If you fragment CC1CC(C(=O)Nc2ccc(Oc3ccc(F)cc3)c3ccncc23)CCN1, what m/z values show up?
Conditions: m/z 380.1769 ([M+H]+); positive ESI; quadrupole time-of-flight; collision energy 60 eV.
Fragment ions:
80.0498 10 C5H6N+
81.0707 14 C6H9+
82.0657 7 C5H8N+
83.0490 7 C5H7O+
83.0862 7 C6H11+
93.0578 32 C6H7N+
94.0659 14
96.0815 25 C6H10N+
98.0967 25 C6H12N+
108.0812 50 C7H10N+
109.0901 15 C7H11N+
126.0914 27 C7H12NO+
132.0699 9
143.0609 8 C9H7N2+
144.0684 86 C9H8N2+
159.0552 26 C9H7N2O+
160.0633 45 C9H8N2O+
198.0734 6
253.0796 9 C15H10FN2O+
255.0934 100 C15H12FN2O+
